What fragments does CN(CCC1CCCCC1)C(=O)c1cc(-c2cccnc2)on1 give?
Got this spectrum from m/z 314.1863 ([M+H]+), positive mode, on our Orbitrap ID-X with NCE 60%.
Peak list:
MID-SIZE PEAKS (5 to 30%): 41.0386 [C3H5+], 60.0443 [C2H6NO+], 78.0337 [C5H4N+], 79.0415 [C5H5N+], 80.0493 [C5H6N+], 106.0287, 109.1011 [C8H13+], 124.0392 [C6H6NO2+], 129.0446 [C8H5N2+], 173.0347 [C9H5N2O2+] | BIG PEAKS (over 30%): 44.0495 [C2H6N+], 55.0542 [C4H7+], 67.0541 [C5H7+], 69.0697 [C5H9+], 72.0442 [C3H6NO+], 147.0552 [C8H7N2O+]
